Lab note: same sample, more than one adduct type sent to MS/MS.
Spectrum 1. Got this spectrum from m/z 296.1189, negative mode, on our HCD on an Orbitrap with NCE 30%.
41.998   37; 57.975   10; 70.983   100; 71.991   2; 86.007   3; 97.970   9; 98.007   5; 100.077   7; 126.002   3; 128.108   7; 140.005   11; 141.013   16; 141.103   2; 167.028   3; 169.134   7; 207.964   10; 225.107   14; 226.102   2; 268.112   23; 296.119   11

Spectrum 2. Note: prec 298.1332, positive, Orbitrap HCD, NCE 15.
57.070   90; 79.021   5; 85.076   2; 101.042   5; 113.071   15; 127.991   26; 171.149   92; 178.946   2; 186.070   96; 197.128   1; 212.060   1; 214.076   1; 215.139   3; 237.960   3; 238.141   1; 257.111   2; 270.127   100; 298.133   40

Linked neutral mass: 297.1262 from 296.1189 as [M-H]-; 297.1259 from 298.1332 as [M+H]+
Q: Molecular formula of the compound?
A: C12H19N5O2S
Q: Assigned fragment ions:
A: from the [M-H]- precursor, 169.134 C9H17N2O-; 128.108 C7H14NO-; 100.077 C5H10NO-; 41.998 CNO-
Q: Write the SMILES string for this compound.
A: CC(C)(C)C(=O)N1CCN(C(=O)Nc2cnns2)CC1
